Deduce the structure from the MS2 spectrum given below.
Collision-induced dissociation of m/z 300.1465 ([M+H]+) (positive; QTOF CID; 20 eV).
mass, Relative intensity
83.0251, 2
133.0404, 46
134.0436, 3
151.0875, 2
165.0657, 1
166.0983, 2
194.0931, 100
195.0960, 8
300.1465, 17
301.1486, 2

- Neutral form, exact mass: 299.1382
- What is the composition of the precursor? C15H18N5O2+
- Write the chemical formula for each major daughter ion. 194.0931 C9H12N3O2+; 133.0404 C7H5N2O+
- What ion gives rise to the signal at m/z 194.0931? C9H12N3O2+
- Name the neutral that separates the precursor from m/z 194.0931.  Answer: C6H6N2
- What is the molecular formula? C15H17N5O2
- Count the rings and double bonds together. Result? 10
- Moieties: amide; nitrile; piperidine
- Can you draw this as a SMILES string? Cc1noc(C2CCCN(C(=O)c3cc(C#N)cn3C)C2)n1
